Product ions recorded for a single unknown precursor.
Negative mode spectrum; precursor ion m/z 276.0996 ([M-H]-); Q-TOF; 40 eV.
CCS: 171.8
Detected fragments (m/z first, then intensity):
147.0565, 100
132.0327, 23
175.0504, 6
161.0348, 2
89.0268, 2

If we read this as [M-H]-, the neutral should be 276.0996 + 1.0073 = 277.1069 Da.
Q: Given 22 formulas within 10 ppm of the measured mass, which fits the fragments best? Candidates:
C13H15N3O4 +2.2 ppm, 100%
C11H20NO5P -3.7 ppm, 100%
C11H12FN7O -6.7 ppm, 100%
Rather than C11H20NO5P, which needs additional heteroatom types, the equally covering C13H15N3O4 is selected (+2.2 ppm, RDBE 8).
Proposed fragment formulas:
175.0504 C9H7N2O2-, loss of C4H7NO2
147.0565 C8H7N2O-, loss of C5H7NO3
132.0327 C7H4N2O-, loss of C6H10NO3
Cleaved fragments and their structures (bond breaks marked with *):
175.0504 *C(=O)c1ccc2[nH]c(=O)n(C)c2c1
147.0565 *c1ccc2[nH]c(=O)n(C)c2c1
132.0327 *c1ccc2[nH]c(=O)n(*)c2c1
What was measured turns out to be CCC(NC(=O)c1ccc2[nH]c(=O)n(C)c2c1)C(=O)O, i.e. C13H15N3O4.
